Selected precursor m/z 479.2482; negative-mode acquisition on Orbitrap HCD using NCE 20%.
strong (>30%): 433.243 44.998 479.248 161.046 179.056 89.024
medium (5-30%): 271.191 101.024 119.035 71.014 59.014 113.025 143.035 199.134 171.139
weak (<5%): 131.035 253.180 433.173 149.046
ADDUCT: [M+HCOO]-
FORMULA: C21H38O9
SMILES: C(CC(C)C)C1(O)C(=O)C(C)(C)C(OC2OC(CO)C(O)C(O)C2O)C(C)(C)C1O
